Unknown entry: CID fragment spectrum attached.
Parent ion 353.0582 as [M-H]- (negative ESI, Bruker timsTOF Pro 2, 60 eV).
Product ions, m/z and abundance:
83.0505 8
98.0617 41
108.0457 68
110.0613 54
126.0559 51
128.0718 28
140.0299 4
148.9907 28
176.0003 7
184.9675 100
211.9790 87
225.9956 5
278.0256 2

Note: [M-H]- assumed; M = 353.0582 + 1.0073 = 354.0655 Da.
Candidates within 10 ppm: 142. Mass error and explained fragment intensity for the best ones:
C9H13F2N6O5P +0.5 ppm, 100%
C15H16Cl2N4O2 +1.3 ppm, 99%
C13H14F4N2O3S -1.8 ppm, 100%
C12H15N6O3PS -2.6 ppm, 100%
Fragment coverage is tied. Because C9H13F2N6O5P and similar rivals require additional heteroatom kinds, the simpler C15H16Cl2N4O2 is chosen (+1.3 ppm; RDBE 9).
Fragment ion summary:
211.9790 C8H4Cl2N3-, loss of C7H11NO2
126.0559 C6H8NO2-, loss of C9H7Cl2N3
110.0613 C6H8NO-, loss of C9H7Cl2N3O
108.0457 C6H6NO-, loss of C9H9Cl2N3O
98.0617 C5H8NO-, loss of C10H7Cl2N3O
Spectrum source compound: NC(=O)C1(CNc2cnc3cc(Cl)c(Cl)cc3n2)CCOCC1, C15H16Cl2N4O2.
